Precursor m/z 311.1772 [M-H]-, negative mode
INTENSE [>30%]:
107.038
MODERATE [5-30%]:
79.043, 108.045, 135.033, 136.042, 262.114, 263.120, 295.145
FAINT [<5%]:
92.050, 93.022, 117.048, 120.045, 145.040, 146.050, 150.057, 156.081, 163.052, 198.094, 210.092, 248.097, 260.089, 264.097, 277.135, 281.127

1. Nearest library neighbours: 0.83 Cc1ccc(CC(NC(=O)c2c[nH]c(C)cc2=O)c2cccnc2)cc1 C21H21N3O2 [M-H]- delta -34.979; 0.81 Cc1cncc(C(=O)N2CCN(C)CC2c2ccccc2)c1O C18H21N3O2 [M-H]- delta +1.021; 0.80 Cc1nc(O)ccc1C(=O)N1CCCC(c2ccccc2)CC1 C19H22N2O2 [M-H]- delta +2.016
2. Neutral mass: 312.1838
3. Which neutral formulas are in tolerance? C19H24N2O2 (+2.2 ppm), C9H25FN8OS (-3.6 ppm), C18H29ClO2 (-3.6 ppm), C14H25ClN6 (+5.0 ppm), C14H22F2N6 (-9.4 ppm); 25 CHNOPSFCl formulas within 10 ppm
4. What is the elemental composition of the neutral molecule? C19H24N2O2
5. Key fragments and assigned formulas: 263.120 C17H15N2O-, 262.114 C17H14N2O-, 108.045 C6H6NO-, 107.038 C6H5NO-, 79.043 C5H5N-
6. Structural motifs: amide, benzene ring, pyridine
7. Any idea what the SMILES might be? Cc1cc(=O)c(C(=O)N(C)Cc2ccc(C(C)(C)C)cc2)c[nH]1
8. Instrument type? Bruker timsTOF Pro 2
9. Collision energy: 60 eV
10. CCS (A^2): 252.8
